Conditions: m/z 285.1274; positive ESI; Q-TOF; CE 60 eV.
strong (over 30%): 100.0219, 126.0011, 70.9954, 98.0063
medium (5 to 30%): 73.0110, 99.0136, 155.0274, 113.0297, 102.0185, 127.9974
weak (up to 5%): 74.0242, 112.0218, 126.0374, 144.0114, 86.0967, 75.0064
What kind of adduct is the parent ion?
[M+H]+
Neutral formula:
C13H20N2O3S
Propose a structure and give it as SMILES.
CCOC(=O)CN(CC(C)C)C(=O)c1scnc1C
